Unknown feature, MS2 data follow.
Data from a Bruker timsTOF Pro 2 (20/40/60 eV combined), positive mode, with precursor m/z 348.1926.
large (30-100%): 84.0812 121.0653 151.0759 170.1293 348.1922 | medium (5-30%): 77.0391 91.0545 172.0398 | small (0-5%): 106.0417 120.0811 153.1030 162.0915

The [M+H]+ assignment implies a neutral mass of 348.1926 - 1.0073 = 347.1853 Da.
Of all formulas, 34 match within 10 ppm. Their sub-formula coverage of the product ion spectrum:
C11H25N9O2S +0.4 ppm, 97%
C15H26FN3O5 -0.9 ppm, 97%
C18H25N3O4 +2.4 ppm, 100%
C13H26ClN7O2 +4.8 ppm, 97%
C12H26N7O3P +5.3 ppm, 97%
Equal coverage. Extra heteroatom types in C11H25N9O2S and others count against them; C18H25N3O4 stands (+2.4 ppm, RDBE 8).
Formulas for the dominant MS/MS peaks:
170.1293 C8H16N3O+, loss of C10H10O3
151.0759 C9H11O2+, loss of C9H15N3O2
121.0653 C8H9O+, loss of C10H17N3O3; methoxybenzyl
91.0545 C7H7+, loss of C11H19N3O4; benzyl/tropylium
84.0812 C5H10N+, loss of C13H16N2O4; tetrahydropyridinium (piperidine type)
Fragment-to-structure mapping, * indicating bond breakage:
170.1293 *N1CCCC(N2CCNC2=O)C1
151.0759 *Cc1ccc(OC)cc1OC
84.0812 *C1CCCN(*)C1
The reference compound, COc1ccc(CC(=O)N2CCCC(N3CCNC3=O)C2)c(OC)c1, has the formula C18H25N3O4.
